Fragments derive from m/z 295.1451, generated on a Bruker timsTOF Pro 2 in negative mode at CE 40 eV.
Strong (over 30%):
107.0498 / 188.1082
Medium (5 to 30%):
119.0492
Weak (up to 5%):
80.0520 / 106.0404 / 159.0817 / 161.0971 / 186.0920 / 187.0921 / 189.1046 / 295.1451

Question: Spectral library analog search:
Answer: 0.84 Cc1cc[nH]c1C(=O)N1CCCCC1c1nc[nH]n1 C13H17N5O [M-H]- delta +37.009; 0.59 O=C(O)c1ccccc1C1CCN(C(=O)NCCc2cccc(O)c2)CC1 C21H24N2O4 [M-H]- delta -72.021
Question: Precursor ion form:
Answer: [M-H]-
Question: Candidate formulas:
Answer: C18H20N2O2 (-0.3 ppm), C13H20F4N2O (+4.1 ppm), C11H17FN8O (+4.9 ppm), C10H21FN4O5 (+9.4 ppm), C13H26FO4P (-9.8 ppm); 25 CHNOPSFCl formulas within 10 ppm
Question: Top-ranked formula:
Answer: C18H20N2O2
Question: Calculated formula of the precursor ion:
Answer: C18H19N2O2-
Question: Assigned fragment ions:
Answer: 189.1046 C11H13N2O-; 188.1082 C12H14NO-; 159.0817 C11H11O-; 119.0492 C8H7O-; 107.0498 C7H7O-
Question: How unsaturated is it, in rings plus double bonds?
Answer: 10
Question: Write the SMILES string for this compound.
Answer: Cc1[nH]ccc1C(=O)N1CCC2(CCc3ccccc3O2)C1
